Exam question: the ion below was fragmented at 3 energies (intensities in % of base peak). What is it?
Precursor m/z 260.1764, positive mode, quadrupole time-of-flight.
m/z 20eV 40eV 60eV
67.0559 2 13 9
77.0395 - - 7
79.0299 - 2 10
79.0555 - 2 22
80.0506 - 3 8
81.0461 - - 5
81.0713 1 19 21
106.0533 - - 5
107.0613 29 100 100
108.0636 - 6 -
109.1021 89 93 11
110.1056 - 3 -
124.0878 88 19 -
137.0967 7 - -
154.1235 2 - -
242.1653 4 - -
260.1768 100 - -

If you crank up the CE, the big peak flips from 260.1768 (C15H22N3O+) to 107.0613 (C6H7N2+).
Question: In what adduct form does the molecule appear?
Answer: [M+H]+
Question: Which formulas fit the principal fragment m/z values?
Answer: 124.0878 C6H10N3+; 109.1021 C8H13+; 107.0613 C6H7N2+; 81.0713 C6H9+; 79.0555 C6H7+; 79.0299 C4H3N2+; 67.0559 C5H7+
Question: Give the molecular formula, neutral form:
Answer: C15H21N3O
Question: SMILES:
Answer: CC(NC(=O)C1CCC2(CC1)CC2)c1cnccn1
